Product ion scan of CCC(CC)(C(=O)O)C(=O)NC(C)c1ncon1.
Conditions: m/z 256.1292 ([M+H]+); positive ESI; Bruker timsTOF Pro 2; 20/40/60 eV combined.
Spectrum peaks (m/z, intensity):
69.0454 | 3 C3H5N2+ / 69.0703 | 16 C5H9+ / 73.0650 | 3 C4H9O+ / 97.0400 | 64 C4H5N2O+ / 97.0651 | 13 C6H9O+ / 114.0666 | 69 C4H8N3O+ / 115.0745 | 22 C6H11O2+ / 140.0458 | 100 C5H6N3O2+ / 210.1246 | 36 C10H16N3O2+ / 238.1189 | 17 C11H16N3O3+
CCS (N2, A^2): 152.8
